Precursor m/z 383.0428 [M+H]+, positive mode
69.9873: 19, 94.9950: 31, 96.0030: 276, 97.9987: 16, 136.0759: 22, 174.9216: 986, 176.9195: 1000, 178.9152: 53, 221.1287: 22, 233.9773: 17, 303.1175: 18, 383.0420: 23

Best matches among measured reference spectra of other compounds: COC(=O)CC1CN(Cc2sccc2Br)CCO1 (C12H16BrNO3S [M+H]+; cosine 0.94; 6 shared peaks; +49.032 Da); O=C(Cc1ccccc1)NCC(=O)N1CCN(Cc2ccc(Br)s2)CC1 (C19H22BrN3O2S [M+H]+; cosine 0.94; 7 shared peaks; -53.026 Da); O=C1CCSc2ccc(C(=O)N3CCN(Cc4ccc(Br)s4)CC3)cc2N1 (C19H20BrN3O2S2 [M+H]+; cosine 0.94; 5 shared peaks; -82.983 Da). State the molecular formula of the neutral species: C16H19BrN2O2S. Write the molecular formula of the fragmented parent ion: C16H20BrN2O2S+. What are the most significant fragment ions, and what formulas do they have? 174.9216 C5H4BrS+; 96.0030 C5H4S+; 94.9950 C5H3S+. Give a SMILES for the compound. COc1ccc(NC(=O)C(C)N(C)Cc2ccc(Br)s2)cc1. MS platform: Bruker timsTOF Pro 2. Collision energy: 20/40/60 eV combined. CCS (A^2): 181.5.
